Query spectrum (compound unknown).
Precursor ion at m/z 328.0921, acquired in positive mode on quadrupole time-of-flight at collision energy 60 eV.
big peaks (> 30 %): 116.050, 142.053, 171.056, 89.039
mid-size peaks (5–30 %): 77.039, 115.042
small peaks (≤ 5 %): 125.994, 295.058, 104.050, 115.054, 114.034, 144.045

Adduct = [M+H]+
Formula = C17H14FN3OS
Name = N-[3-fluoro-4-(methylsulfanyl)phenyl]-1-phenyl-1H-pyrazole-3-carboxamide
Smiles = c1(F)cc(NC(=O)c2ccn(-c3ccccc3)n2)ccc1SC
